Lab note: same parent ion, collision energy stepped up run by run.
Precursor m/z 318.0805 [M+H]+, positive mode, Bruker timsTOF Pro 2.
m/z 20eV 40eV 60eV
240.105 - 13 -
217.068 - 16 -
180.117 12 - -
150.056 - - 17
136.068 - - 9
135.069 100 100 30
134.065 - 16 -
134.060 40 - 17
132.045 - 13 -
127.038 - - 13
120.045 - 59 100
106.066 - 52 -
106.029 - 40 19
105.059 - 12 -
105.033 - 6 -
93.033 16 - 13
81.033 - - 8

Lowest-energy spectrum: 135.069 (C8H9NO+) on top. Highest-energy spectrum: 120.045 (C7H6NO+) on top.
{"fragments": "135.069 C8H9NO+, 134.060 C8H8NO+, 132.045 C8H6NO+, 120.045 C7H6NO+, 106.066 C7H8N+, 106.029 C6H4NO+, 105.059 C7H7N+, 93.033 C6H5O+", "formula": "C16H15NO4S", "name": "4-(2,3-dihydro-1-benzofuran-5-sulfonyl)-3,4-dihydro-2H-1,4-benzoxazine", "smiles": "C1Cc2cc(S(=O)(=O)N3CCOc4ccccc43)ccc2O1"}
